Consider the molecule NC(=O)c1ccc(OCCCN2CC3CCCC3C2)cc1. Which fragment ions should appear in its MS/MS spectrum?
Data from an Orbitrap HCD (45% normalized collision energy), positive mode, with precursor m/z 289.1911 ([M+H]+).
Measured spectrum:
#1 124.1121: 1.00 C8H14N+
#2 152.1434: 0.47 C10H18N+
#3 289.1914: 0.19 C17H25N2O2+
#4 110.0965: 0.13 C7H12N+
#5 107.0491: 0.07 C7H7O+
#6 44.0496: 0.06 C2H6N+
#7 135.0805: 0.05 C9H11O+
#8 95.0855: 0.04 C7H11+
#9 58.0652: 0.03 C3H8N+
#10 161.0599: 0.03 C10H9O2+
#11 81.0699: 0.02 C6H9+
#12 150.0551: 0.02 C8H8NO2+
